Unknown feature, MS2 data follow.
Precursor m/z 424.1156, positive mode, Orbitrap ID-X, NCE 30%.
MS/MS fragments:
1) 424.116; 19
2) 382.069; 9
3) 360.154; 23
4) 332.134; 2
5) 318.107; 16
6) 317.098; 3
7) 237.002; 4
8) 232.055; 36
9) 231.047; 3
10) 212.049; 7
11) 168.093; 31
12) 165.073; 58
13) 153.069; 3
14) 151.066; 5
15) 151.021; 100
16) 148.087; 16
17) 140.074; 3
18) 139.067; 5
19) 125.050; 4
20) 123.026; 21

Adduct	[M+H]+
Formula	C19H22FN3O3S2
Smiles	CN1c2cc(NC(=O)Cc3ccc(SC(C)C)cc3)c(F)cc2N(C)S1(=O)=O
